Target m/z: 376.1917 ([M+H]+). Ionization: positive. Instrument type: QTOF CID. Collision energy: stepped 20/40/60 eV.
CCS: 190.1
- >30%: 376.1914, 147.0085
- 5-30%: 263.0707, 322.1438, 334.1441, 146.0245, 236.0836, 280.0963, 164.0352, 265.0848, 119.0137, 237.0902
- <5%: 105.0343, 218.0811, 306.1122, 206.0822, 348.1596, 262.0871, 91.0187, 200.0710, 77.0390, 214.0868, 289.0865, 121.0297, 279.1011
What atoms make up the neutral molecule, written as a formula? C24H25NO3
Inferred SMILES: Cc1c(-c2ccccc2)oc2c(C(=O)N(C(C)C)C3CCC3)cccc2c1=O
